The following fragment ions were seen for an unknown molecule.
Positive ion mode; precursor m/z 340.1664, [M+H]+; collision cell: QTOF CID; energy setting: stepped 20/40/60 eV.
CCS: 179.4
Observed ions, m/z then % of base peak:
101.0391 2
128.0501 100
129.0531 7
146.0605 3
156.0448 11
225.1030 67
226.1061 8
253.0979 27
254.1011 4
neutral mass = 339.1583
precursor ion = C19H22N3O3+
fragments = 253.0979 C15H13N2O2+; 225.1030 C14H13N2O+; 156.0448 C10H6NO+; 128.0501 C9H6N+
neutral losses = C4H9NO (morpholine) to 253.0979
formula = C19H21N3O3
rdbe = 11
groups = amide, benzene ring, pyridine, morpholine, pyrrolidine
smiles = O=C(C1CCCN1C(=O)c1nccc2ccccc12)N1CCOCC1
